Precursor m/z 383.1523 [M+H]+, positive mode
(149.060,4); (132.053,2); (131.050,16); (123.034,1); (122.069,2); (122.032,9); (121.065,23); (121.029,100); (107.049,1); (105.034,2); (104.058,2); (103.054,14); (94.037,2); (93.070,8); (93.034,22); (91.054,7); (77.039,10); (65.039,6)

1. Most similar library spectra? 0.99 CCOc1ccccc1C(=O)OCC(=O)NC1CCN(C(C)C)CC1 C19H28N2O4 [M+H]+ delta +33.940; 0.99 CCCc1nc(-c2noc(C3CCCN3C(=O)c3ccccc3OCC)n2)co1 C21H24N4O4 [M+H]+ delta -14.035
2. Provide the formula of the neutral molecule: C20H19FN4O3
3. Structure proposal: CCOc1ccccc1C(=O)N1CCCC1c1nc(-c2ccc(F)cn2)no1
4. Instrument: Bruker timsTOF Pro 2
5. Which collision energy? 60 eV
6. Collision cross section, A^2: 187.0
